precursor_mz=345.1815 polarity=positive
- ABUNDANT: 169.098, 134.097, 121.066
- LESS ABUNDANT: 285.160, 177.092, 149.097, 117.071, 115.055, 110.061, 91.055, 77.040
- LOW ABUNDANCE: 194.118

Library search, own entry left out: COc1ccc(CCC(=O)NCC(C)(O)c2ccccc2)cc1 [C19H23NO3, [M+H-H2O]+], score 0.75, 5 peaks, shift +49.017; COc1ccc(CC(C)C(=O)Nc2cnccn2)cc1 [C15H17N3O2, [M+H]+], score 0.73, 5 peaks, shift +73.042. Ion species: [M+H]+. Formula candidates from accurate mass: C19H24N2O4 (+1.8 ppm), C20H25FN2S (+5.7 ppm), C10H23F3N8S (+6.9 ppm); 52 CHNOPSFCl formulas within 10 ppm. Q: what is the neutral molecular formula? C19H24N2O4. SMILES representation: CCC(NC(=O)CCc1c(C)noc1C)(C(=O)OC)c1ccccc1. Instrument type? Bruker timsTOF Pro 2. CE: stepped 20/40/60 eV. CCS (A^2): 177.5.
